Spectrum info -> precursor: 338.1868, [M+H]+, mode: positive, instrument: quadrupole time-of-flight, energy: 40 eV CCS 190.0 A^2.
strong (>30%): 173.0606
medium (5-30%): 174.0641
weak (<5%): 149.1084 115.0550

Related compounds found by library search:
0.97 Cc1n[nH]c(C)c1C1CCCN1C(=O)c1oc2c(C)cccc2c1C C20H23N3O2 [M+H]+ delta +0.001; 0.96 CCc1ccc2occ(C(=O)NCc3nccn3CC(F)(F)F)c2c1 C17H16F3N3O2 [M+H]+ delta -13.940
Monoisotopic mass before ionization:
337.1790
Neutral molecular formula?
C20H23N3O2
Label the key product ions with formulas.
173.0606 C11H9O2+; 149.1084 C9H13N2+
Present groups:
amide, benzene ring, pyrrolidine, furan, pyrazole
Give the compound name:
4-[1-(5-ethyl-1-benzofuran-3-carbonyl)pyrrolidin-2-yl]-1,3-dimethyl-1H-pyrazole
Which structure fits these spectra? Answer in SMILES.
CCc1ccc2occ(C(=O)N3CCCC3c3cn(C)nc3C)c2c1
